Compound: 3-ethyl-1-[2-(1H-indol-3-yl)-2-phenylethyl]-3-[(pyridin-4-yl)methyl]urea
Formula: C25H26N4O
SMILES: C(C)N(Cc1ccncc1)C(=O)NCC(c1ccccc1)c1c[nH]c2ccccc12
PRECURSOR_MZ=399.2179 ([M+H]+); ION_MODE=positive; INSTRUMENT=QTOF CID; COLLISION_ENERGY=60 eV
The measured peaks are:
80.0495 (398, C5H6N+), 92.0496 (916, C6H6N+), 93.0573 (481, C6H7N+), 103.0546 (141, C8H7+), 115.0546 (71, C9H7+), 118.0654 (205, C8H8N+), 119.0625 (78, C7H7N2+), 120.0684 (135, C7H8N2+), 135.0923 (999, C8H11N2+), 204.0824 (93, C15H10N+), 205.0885 (74, C15H11N+), 220.1125 (173, C16H14N+)
